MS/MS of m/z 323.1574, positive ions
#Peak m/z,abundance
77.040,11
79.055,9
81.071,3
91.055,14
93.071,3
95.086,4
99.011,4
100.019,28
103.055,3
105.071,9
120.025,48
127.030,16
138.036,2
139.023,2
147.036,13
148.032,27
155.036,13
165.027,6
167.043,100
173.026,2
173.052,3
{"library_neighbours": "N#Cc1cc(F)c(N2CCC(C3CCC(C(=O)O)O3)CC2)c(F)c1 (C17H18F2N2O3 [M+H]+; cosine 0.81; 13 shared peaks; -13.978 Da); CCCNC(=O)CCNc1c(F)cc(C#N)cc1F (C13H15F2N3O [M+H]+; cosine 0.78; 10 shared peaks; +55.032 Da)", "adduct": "[M+H]+", "neutral_mass": "322.1493", "candidate_formulas": "C12H18N8O3 (-0.2 ppm), C12H26N4O2S2 (+1.3 ppm), C17H20F2N2O2 (+2.6 ppm), C14H24F2N2O2S (-7.9 ppm), C12H18F4N6 (-8.6 ppm); 38 CHNOPSFCl formulas within 10 ppm", "formula": "C17H20F2N2O2", "name": "3,5-difluoro-4-[({1-hydroxy-8-oxaspiro[4.5]decan-2-yl}methyl)amino]benzonitrile", "smiles": "N#Cc1cc(F)c(NCC2CCC3(CCOCC3)C2O)c(F)c1", "instrument": "Bruker timsTOF Pro 2", "collision_energy": "60 eV", "ccs": "174.8"}
